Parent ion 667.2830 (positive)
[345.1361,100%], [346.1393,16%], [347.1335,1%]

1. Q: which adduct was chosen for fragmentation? [2M+Na]+
2. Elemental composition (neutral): C15H22N4O2S
3. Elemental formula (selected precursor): C30H44N8NaO4S2+
4. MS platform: Bruker timsTOF Pro 2
5. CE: 20 eV
6. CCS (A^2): 253.0
